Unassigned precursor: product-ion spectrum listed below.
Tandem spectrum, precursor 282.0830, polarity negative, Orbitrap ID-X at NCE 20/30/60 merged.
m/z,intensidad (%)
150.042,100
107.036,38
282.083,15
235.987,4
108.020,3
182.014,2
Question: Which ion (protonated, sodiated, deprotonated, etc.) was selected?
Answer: [M-H]-
Question: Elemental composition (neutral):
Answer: C10H13N5O5
Question: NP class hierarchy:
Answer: Carbohydrates > Nucleosides
Question: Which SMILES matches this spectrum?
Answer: Nc1[nH]c(=O)nc2c1ncn2C1OC(CO)C(O)C1O
Question: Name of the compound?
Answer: isoguanosine
